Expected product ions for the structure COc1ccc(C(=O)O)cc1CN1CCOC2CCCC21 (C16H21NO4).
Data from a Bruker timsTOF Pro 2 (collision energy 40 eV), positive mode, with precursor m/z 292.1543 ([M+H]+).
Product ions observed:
- LARGE, 30-100%: 107.049 [C7H7O+] 135.044 [C8H7O2+] 165.055 [C9H9O3+]
- MEDIUM, 5-30%: 77.039 [C6H5+] 79.055 [C6H7+] 91.055 [C7H7+] 93.070 [C7H9+]
- SMALL, 0-5%: 119.050 [C8H7O+] 137.060 [C8H9O2+] 147.044 [C9H7O2+]
Collision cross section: 168.1
